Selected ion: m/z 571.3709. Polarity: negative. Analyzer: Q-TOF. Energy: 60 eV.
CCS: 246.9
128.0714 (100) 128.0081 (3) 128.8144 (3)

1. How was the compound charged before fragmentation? [2M-H]-
2. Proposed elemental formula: C14H26N2O4
3. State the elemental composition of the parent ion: C28H51N4O8-
4. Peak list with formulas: 128.0714 C6H10NO2-
5. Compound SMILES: CCC(CC)(CNC(=O)N1CCC(C)(C(=O)O)C1)OC
